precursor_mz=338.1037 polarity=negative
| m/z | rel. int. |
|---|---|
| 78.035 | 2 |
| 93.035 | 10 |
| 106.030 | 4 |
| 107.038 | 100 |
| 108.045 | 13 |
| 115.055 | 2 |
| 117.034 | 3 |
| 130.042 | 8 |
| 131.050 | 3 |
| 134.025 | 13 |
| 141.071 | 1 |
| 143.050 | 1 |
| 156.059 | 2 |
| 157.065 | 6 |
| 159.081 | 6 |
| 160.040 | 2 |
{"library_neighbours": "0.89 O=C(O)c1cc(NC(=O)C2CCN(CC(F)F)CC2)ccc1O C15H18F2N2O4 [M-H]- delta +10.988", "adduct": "[M-H]-", "formula": "C19H17NO5", "precursor_ion": "C19H16NO5-", "fragments": "134.025 C7H4NO2-, 130.042 C9H6O-, 108.045 C6H6NO-, 107.038 C6H5NO-, 93.035 C6H5O-", "rdbe": "12", "smiles": "O=C(O)c1cc(NC(=O)C2CC23CCOc2ccccc23)ccc1O", "instrument": "Bruker timsTOF Pro 2", "collision_energy": "60 eV", "ccs": "179.0"}
